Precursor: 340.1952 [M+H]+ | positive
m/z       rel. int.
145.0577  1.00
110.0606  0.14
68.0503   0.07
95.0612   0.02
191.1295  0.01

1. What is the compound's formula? C16H23F2N5O
2. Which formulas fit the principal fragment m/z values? 145.0577 C6H7F2N2+, 110.0606 C6H8NO+, 68.0503 C4H6N+
3. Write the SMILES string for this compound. Cc1noc(C)c1CN1CCN(Cc2cn(C)nc2C(F)F)CC1
4. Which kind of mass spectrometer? Bruker timsTOF Pro 2
5. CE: 40 eV
6. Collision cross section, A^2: 182.8
